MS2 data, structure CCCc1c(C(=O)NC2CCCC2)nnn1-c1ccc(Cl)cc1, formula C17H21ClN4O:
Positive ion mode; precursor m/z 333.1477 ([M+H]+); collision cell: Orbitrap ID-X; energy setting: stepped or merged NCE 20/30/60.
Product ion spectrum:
# ProductMz|Relative intensity %|assignment
194.0731|100|
220.0526|58|
180.0577|58|
154.1226|38|
192.0575|28|
265.0852|24|C12H14ClN4O+
333.1469|23|C17H22ClN4O+
